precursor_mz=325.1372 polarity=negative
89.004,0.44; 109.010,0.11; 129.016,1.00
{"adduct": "[M-H]-", "formula": "C16H20F2N2O3", "name": "N-[3-(azepan-1-yl)-3-oxopropyl]-2,4-difluoro-6-hydroxybenzamide", "smiles": "C(CC(=O)N1CCCCCC1)NC(=O)c1c(O)cc(F)cc1F", "instrument": "Bruker timsTOF Pro 2", "collision_energy": "60 eV", "ccs": "172.3"}
